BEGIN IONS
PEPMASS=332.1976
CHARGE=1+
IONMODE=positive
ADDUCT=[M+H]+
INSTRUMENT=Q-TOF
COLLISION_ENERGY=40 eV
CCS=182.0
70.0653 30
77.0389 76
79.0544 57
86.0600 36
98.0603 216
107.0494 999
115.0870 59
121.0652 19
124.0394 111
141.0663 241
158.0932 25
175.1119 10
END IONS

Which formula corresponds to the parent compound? C18H25N3O3
Any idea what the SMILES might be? NC(=O)C1CCN(C(=O)NCc2ccccc2OC2CCCC2)C1
Assigned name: N1-{[2-(cyclopentyloxy)phenyl]methyl}pyrrolidine-1,3-dicarboxamide
